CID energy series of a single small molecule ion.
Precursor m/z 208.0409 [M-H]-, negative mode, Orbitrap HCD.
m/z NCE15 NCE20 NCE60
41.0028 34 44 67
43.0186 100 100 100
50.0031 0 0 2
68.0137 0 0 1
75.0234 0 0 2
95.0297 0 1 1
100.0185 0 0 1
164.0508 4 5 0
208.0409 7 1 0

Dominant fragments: 43.0186 C2H3O-; 41.0028 C2HO-. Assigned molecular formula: C10H8FNO3. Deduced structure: O=C(O)C1CC(c2cccc(F)c2)=NO1.
